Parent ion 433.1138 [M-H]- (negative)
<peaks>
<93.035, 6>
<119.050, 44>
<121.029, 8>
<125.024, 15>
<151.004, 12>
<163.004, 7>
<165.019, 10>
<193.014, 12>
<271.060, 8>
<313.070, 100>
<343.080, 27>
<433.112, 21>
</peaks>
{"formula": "C21H22O10", "fragments": "193.014 C9H5O5-; 165.019 C8H5O4-; 151.004 C7H3O4-; 125.024 C6H5O3-; 119.050 C8H7O-", "class": "Flavonoids / Flavonoid glycosides", "smiles": "c1(O)cc2c(c(O)c1C1OC(CO)C(O)C(O)C1O)C(=O)CC(c1ccc(O)cc1)O2", "name": "Naringenin-6-C-glucoside", "instrument": "Orbitrap ID-X", "collision_energy": "stepped or merged NCE 20/30/60"}
